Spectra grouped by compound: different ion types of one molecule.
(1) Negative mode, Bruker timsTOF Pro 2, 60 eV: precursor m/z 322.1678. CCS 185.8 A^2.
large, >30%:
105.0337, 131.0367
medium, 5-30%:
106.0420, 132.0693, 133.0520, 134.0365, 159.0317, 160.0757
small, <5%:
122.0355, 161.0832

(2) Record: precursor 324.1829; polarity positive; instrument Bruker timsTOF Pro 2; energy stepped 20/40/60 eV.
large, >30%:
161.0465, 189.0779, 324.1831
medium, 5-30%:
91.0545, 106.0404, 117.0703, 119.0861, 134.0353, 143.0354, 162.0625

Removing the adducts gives 323.1751 from 322.1678 as [M-H]-, 323.1756 from 324.1829 as [M+H]+.
{"formula": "C18H21N5O", "fragments": "from the [M+H]+ precursor, 189.0779 C9H9N4O+, 161.0465 C7H5N4O+, 134.0353 C6H4N3O+, 119.0861 C9H11+, 91.0545 C7H7+", "smiles": "CCn1cc(-c2n[nH]cc2C(=O)NCCc2cccc(C)c2)cn1"}
